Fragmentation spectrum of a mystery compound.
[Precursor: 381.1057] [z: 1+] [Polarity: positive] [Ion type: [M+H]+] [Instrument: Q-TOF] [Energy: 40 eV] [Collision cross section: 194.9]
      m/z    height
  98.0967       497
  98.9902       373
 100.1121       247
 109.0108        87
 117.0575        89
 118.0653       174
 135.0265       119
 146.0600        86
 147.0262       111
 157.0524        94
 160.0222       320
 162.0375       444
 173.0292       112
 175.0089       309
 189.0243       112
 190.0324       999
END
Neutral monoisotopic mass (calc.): 380.0977. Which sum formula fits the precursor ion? C16H21N4O3S2+. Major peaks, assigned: 190.0324 C10H8NOS+, 162.0375 C9H8NS+, 98.0967 C6H12N+. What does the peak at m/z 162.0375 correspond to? C9H8NS+. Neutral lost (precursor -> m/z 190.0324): C6H13N3O2S. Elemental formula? C16H20N4O3S2. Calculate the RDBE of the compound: 9. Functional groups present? amide; sulfonamide; benzene ring; piperidine. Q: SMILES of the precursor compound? Cc1nnsc1C(=O)Nc1ccc(S(=O)(=O)N2CCC(C)CC2)cc1.
